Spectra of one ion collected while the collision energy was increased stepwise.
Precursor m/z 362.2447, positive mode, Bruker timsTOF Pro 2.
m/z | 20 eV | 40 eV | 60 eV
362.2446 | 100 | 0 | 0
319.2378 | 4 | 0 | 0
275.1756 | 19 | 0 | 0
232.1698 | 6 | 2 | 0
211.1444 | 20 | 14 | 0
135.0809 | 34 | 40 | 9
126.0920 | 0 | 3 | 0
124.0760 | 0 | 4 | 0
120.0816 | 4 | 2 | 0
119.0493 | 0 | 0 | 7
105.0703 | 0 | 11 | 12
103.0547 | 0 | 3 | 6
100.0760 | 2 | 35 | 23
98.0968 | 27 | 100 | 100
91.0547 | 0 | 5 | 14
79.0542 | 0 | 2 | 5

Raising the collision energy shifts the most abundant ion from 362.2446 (C20H32N3O3+) to 98.0968 (C6H12N+).
Adduct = [M+H]+
Formula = C20H31N3O3
Smiles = C1(CN2CCOCC2)CCN(C(=O)NCc2ccc(COC)cc2)CC1
